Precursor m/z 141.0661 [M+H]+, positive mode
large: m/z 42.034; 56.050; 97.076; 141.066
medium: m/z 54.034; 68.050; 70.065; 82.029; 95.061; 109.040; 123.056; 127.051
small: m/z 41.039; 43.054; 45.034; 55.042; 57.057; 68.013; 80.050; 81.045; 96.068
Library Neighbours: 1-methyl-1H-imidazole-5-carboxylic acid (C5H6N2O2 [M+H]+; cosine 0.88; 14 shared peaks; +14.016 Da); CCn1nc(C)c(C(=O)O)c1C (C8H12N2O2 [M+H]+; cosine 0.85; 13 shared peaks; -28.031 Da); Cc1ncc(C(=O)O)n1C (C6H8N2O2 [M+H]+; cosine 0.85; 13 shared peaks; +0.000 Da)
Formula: C6H8N2O2
Fragments: 127.051 C5H7N2O2+, 123.056 C6H7N2O+, 109.040 C5H5N2O+, 97.076 C5H9N2+, 95.061 C5H7N2+
Smiles: Cc1ncn(C)c1C(=O)O
Name: 1,4-Dimethyl-1H-imidazole-5-carboxylic acid
Instrument: Orbitrap ID-X
Collision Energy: 45% (normalized)
